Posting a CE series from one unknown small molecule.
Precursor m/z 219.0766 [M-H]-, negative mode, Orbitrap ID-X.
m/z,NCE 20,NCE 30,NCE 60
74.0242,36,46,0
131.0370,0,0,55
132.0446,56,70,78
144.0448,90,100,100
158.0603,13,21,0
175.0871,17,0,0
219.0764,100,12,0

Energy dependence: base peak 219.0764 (C11H11N2O3-) at low CE -> 144.0448 (C9H6NO-) at high CE.
Fragments: 175.0871 C10H11N2O-, 158.0603 C10H8NO-, 144.0448 C9H6NO-, 132.0446 C8H6NO-, 131.0370 C8H5NO-, 74.0242 C2H4NO2-
Formula: C11H12N2O3
Smiles: NC(Cc1c[nH]c2ccc(O)cc12)C(=O)O
Name: 5-hydroxy-L-tryptophan
